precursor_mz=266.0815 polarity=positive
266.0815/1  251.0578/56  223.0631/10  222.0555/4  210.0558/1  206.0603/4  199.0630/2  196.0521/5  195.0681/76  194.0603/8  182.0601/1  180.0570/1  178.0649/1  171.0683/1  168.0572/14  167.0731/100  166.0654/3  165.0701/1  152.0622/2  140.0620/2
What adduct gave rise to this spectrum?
[M+H]+
Neutral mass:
265.0739
Candidate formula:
C16H11NO3
What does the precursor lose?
CH3 (a methyl radical) to 251.0578
Compound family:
Alkaloids and derivatives / Aristolactams
Pathway, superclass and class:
Alkaloids; Tyrosine alkaloids
Functional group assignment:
lactam; phenol; methoxy; benzene ring
What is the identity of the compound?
Piperolactam A
2D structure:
COc1cc2c3c(cc4ccccc4c3c1O)NC2=O
Instrument:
Orbitrap ID-X
CE:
NCE 60%
